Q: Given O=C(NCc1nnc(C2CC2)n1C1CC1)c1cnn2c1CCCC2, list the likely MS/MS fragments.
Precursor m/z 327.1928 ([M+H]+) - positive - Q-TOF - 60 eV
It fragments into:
strong (>30%): 149.072 [C8H9N2O+]
medium (5-30%): 94.066 121.041 [C6H5N2O+] 121.077 [C7H9N2+]
weak (<5%): 77.039 80.050 81.045 [C4H5N2+] 108.033
CCS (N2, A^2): 184.9
